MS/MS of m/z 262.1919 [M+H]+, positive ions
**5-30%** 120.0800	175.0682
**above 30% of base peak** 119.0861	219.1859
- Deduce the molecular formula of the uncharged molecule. C15H23N3O
- DBE: 6
- Assigned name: 4-[(2,4-dimethylphenyl)methyl]-1,4-diazepane-1-carboxamide
- Identify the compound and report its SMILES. Cc1ccc(CN2CCCN(C(N)=O)CC2)c(C)c1
- Instrument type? Bruker timsTOF Pro 2
- Energy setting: 20 eV
- CCS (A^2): 160.2
